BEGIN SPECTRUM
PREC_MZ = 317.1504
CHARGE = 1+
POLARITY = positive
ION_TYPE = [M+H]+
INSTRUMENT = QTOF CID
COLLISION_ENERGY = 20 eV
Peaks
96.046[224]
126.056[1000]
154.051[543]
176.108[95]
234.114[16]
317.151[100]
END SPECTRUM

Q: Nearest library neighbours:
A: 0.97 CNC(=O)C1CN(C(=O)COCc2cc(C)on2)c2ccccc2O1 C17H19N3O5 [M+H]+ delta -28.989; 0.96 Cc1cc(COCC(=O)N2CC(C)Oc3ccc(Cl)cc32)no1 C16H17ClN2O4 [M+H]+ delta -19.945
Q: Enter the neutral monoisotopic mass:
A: 316.1423
Q: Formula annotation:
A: C17H20N2O4
Q: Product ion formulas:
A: 176.108 C11H14NO+, 154.051 C7H8NO3+, 126.056 C6H8NO2+, 96.046 C5H6NO+
Q: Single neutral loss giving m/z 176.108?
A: C6H7NO3
Q: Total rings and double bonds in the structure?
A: 9
Q: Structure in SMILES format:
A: c12ccccc1OC(CC)CN2C(=O)COCc1cc(C)on1
